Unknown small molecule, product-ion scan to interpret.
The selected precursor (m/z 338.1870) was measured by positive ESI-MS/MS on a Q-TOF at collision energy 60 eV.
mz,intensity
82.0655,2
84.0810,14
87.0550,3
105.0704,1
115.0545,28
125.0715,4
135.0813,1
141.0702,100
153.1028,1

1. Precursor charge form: [M+H]+
2. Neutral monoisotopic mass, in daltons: 337.1790
3. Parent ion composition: C20H24N3O2+
4. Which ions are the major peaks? 141.0702 C11H9+, 125.0715 C6H9N2O+, 84.0810 C5H10N+
5. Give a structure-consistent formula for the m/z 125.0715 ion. C6H9N2O+
6. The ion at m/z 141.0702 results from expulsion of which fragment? C9H15N3O2
7. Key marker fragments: 84.0810 = tetrahydropyridinium (piperidine type)
8. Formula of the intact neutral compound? C20H23N3O2
9. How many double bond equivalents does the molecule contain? 11
10. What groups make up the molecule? amide; urea; benzene ring; piperidine
11. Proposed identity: 1-{1-[2-(naphthalen-1-yl)acetyl]piperidin-4-yl}imidazolidin-2-one
12. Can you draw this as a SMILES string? O=C(Cc1cccc2ccccc12)N1CCC(N2CCNC2=O)CC1
